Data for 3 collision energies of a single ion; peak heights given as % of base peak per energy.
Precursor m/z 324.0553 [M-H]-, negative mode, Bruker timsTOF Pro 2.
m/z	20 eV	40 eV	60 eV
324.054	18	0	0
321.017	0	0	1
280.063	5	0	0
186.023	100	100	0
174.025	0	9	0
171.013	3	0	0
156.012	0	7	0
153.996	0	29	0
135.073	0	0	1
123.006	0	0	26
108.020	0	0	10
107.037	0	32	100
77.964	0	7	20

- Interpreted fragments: 186.023 C7H8NO3S-, 153.996 C6H4NO2S-, 108.020 C6H4O2-, 77.964 NO2S-
- Formula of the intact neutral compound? C14H15NO6S
- Inferred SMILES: COc1ccc(C(=O)O)cc1S(=O)(=O)NCc1ccoc1C
